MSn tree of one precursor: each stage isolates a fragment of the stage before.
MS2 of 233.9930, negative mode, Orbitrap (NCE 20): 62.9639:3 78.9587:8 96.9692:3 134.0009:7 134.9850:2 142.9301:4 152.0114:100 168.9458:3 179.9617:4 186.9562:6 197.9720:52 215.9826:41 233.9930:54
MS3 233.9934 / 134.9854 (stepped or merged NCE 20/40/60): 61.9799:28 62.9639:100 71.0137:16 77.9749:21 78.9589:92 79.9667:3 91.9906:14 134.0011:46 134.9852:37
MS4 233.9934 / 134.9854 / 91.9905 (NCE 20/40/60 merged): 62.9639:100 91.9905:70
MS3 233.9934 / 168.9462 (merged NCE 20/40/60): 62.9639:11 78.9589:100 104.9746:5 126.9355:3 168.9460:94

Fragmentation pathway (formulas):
C3H10NO7P2-, minus H6NO3P gives C3H4O4P-
C3H10NO7P2-, minus CH7NO2 gives C2H3O5P2-
1. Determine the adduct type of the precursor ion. [M-H]-
2. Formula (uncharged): C3H11NO7P2
3. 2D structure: NCCC(O)(P(=O)(O)O)P(=O)(O)O
4. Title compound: Pamidronic acid
